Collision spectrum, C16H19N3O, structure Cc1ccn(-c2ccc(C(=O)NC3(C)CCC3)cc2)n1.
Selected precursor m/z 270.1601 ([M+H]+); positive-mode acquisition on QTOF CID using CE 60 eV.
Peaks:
strong (>30%): 77.039 89.039 91.055 116.050 117.056 130.066 142.053 155.061 156.069 157.076 158.084
medium (5-30%): 75.024 84.045 103.055 104.051 115.055 128.059 159.091 185.071
Ion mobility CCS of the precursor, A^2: 175.6
